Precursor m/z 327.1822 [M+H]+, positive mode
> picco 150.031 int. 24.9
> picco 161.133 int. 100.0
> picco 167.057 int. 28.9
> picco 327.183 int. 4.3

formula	C18H22N4O2
fragments	167.057 C6H7N4O2+; 161.133 C12H17+; 150.031 C6H4N3O2+
groups	amide, benzene ring
smiles	CC(NC(=O)c1nccnc1C(N)=O)c1ccc(C(C)(C)C)cc1
name	N2-[1-(4-tert-butylphenyl)ethyl]pyrazine-2,3-dicarboxamide
instrument	Bruker timsTOF Pro 2
collision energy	20 eV
ccs	187.5
